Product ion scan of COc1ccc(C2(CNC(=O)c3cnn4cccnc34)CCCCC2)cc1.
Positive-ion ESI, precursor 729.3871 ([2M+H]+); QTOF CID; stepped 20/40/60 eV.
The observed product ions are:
# LARGE (>30%)
365.198 [C21H25N4O2+]	146.035 [C7H4N3O+]
# MEDIUM (5-30%)
163.062 [C7H7N4O+]	121.065 [C8H9O+]
CCS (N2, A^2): 273.6
